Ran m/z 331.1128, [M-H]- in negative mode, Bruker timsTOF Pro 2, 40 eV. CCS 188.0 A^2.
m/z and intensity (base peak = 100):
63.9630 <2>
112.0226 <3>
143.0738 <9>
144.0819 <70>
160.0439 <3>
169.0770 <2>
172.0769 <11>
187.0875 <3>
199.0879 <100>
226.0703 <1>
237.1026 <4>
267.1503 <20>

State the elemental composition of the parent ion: C17H19N2O3S-
Molecular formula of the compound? C17H20N2O3S
Exam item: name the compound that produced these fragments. 3-[1-(4,6-dimethyl-1H-indole-2-carbonyl)azetidin-3-yl]-1lambda6-thietane-1,1-dione
Propose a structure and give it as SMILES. Cc1cc(C)c2cc(C(=O)N3CC(C4CS(=O)(=O)C4)C3)[nH]c2c1
